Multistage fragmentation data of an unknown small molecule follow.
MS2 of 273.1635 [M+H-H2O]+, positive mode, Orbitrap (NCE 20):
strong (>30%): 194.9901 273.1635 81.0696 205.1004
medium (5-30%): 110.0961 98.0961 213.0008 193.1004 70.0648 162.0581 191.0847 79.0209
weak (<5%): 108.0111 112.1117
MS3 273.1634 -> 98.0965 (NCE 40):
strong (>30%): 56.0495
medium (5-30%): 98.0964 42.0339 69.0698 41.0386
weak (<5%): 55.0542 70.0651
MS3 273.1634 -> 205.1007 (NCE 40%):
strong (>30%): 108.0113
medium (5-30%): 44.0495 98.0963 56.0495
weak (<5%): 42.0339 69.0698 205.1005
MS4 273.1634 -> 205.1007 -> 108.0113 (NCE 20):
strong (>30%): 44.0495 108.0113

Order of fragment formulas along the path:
C13H25N2O2S+ -(C7H13NO2S)-> C6H12N+
C13H25N2O2S+ -(C5H8)-> C8H17N2O2S+ -(C6H11N)-> C2H6NO2S+
Best-fit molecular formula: C13H26N2O3S
Annotation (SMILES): CC1CCN(S(=O)(=O)N(C)CC2(O)CCCC2)CC1
